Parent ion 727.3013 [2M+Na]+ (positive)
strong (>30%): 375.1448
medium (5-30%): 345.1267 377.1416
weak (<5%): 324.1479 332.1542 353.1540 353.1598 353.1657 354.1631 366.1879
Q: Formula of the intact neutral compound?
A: C18H25ClN2O3
Q: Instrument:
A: Bruker timsTOF Pro 2
Q: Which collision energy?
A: 20 eV
Q: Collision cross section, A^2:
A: 254.5
